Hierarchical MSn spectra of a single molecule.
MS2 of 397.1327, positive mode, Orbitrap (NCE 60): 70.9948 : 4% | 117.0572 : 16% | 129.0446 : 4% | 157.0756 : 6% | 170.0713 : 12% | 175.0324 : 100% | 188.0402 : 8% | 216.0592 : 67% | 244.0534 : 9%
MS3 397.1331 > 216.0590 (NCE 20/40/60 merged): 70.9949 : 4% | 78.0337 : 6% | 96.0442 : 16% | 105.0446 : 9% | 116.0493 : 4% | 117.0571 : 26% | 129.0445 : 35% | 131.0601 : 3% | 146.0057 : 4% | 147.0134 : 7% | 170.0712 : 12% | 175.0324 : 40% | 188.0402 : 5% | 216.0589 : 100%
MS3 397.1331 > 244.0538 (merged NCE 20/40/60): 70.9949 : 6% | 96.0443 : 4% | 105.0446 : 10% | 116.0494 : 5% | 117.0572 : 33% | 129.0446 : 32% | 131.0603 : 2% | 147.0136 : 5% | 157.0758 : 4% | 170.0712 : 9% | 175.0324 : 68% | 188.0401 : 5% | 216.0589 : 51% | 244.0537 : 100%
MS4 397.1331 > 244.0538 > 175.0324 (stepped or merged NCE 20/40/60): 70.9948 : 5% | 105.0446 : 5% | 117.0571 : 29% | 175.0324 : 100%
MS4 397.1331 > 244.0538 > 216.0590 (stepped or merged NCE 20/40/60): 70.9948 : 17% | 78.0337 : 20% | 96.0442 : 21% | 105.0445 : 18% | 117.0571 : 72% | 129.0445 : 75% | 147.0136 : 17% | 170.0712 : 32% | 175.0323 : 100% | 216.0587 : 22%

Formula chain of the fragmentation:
C20H21N4O3S+ -(C9H11NO3)-> C11H10N3S+
C20H21N4O3S+ -(C8H11NO2)-> C12H10N3OS+ -(CO)-> C11H10N3S+
1. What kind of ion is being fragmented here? [M+H]+
2. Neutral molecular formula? C20H20N4O3S
3. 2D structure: COc1ccc(NC(=O)CSc2cc(-c3ccccn3)nc(C)n2)cc1OC
